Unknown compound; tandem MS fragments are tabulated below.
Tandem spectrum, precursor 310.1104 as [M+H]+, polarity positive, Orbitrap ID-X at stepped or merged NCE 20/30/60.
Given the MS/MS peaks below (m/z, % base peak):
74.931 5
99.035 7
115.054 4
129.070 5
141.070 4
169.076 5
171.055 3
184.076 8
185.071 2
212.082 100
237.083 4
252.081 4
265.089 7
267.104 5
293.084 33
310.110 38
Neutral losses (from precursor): H3N (ammonia) to 293.084. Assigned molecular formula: C16H12FN5O. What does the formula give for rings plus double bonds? 13. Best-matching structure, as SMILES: CC1(c2ncncc2F)NC(=O)c2cc(-c3cn[nH]c3)ccc21.
